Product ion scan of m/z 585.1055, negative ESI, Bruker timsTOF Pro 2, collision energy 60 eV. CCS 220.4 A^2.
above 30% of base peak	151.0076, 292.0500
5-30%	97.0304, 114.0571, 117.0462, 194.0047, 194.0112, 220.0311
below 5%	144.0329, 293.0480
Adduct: [2M-H]-
Formula: C13H12ClN3O3
Name: (1r,3r)-3-{4-chloropyrazolo[1,5-a]pyridine-3-amido}cyclobutane-1-carboxylic acid
Smiles: c1ccn2ncc(C(=O)NC3CC(C(=O)O)C3)c2c1Cl
